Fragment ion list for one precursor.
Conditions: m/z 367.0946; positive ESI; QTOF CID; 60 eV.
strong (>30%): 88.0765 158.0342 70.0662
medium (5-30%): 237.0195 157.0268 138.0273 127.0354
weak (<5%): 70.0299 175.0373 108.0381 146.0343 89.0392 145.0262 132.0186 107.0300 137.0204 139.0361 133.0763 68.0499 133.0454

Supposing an [M+H]+ ion, M works out to 367.0946 - 1.0073 = 366.0873 Da.
Mass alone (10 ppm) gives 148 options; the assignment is C14H17F3N2O4S, error +3.3 ppm, RDBE 6.
Candidate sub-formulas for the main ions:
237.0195 C9H8F3O2S+, loss of C5H10N2O2
158.0342 C8H5F3+, loss of C6H13N2O4S
157.0268 C8H4F3+, loss of C6H14N2O4S
138.0273 C8H4F2+, loss of C6H14FN2O4S
127.0354 C7H5F2+, loss of C7H13FN2O4S
88.0765 C4H10NO+, loss of C10H8F3NO3S
70.0662 C4H8N+, loss of C10H10F3NO4S
Which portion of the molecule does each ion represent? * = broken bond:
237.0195 *Cc1cc(C(F)(F)F)cc(S(C)(=O)=O)c1
158.0342 *Cc1cc(*)cc(C(F)(F)F)c1
157.0268 *Cc1cc(*)cc(C(F)(F)F)c1
88.0765 *N1CCOCC1
Pretty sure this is CS(=O)(=O)c1cc(CNC(=O)N2CCOCC2)cc(C(F)(F)F)c1 - formula checks out as C14H17F3N2O4S.
